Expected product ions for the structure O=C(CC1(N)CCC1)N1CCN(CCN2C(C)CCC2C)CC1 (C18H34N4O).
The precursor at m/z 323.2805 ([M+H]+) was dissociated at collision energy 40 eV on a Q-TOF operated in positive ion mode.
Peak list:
"Ion m/z","Height"
"126.128","999"
"113.108","568"
"155.118","475"
"224.176","454"
"181.134","141"
"138.091","120"
"207.149","90"
"70.066","74"
"112.076","73"
"141.103","54"
"139.088","47"
"86.061","45"
CCS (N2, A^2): 179.4
